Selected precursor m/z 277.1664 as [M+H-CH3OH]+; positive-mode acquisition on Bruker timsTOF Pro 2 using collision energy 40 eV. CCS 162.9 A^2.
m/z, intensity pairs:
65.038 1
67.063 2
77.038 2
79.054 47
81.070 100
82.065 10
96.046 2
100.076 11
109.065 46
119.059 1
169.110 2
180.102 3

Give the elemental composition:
C15H24N4O3
Proposed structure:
COC1(C(=O)N2CCC(O)(Cn3ccnn3)C2)CCCCC1
